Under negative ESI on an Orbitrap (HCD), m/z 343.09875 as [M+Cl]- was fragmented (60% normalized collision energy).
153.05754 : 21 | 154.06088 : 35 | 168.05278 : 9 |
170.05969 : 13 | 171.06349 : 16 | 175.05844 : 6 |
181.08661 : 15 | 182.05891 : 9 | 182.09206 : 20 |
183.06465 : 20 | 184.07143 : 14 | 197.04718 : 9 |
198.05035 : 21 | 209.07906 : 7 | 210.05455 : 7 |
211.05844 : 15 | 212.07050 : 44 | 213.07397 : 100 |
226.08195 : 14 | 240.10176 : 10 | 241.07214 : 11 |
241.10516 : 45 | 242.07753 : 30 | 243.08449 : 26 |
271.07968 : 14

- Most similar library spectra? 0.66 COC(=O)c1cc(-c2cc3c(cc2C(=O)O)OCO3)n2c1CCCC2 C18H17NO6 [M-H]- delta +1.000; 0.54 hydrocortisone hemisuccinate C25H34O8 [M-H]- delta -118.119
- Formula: C14H20N4O2S
- Any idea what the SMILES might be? CCOC(=O)C1=C(C)NC(=S)NC1c1cn(CC)nc1C
- Name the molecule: ethyl 4-(1-ethyl-3-methyl-1H-pyrazol-4-yl)-6-methyl-2-thioxo-1,2,3,4-tetrahydro-5-pyrimidinecarboxylate
